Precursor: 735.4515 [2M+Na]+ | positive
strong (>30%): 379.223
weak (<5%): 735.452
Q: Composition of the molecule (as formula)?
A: C19H28N6O
Q: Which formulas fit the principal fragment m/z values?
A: 379.223 C19H28N6NaO+
Q: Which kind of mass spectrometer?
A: Bruker timsTOF Pro 2
Q: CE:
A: 20 eV
Q: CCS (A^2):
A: 288.6
